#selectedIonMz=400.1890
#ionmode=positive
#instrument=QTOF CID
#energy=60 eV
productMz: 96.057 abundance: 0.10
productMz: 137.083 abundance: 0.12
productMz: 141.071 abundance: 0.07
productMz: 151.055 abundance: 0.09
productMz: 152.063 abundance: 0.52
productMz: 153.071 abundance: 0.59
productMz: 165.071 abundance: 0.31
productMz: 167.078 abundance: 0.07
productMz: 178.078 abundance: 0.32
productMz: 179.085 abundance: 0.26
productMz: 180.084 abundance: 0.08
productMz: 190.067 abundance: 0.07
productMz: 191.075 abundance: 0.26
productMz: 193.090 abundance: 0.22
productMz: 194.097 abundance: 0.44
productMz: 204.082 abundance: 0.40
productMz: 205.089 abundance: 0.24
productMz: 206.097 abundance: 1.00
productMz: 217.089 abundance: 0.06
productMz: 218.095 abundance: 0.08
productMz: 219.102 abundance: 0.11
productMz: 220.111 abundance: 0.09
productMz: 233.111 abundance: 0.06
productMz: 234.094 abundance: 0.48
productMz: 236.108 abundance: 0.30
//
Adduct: [M+H]+. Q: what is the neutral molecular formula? C22H21N7O. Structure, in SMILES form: n1(-c2ccc(-c3ccccc3)cc2)nnc(C(=O)N2CCn3cnnc3C2C)c1C.
